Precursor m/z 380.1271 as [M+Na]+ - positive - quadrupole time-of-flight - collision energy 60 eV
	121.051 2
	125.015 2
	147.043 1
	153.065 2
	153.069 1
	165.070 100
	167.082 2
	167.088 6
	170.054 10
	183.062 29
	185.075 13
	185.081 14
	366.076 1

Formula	C20H20FNO4
Fragments	185.075 C13H10F+, 165.070 C13H9+
Smiles	CC1CC(C(=O)NC(c2ccccc2)c2ccc(F)cc2)OC1C(=O)O
Name	rac-(2R,3R,5R)-5-{[(4-fluorophenyl)(phenyl)methyl]carbamoyl}-3-methyloxolane-2-carboxylic acid
